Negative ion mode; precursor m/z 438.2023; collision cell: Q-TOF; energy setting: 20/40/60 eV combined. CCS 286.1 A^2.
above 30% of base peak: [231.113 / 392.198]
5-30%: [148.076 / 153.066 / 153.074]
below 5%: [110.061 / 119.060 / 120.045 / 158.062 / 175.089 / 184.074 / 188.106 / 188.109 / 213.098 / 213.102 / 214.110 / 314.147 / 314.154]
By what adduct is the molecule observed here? [M+HCOO]-
Suggest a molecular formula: C23H27N3O3
What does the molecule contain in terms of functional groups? amide, benzene ring, piperidine
Chemical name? 1-benzoyl-N-{[4-(ethylcarbamoyl)phenyl]methyl}piperidine-2-carboxamide
Inferred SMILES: CCNC(=O)c1ccc(CNC(=O)C2CCCCN2C(=O)c2ccccc2)cc1
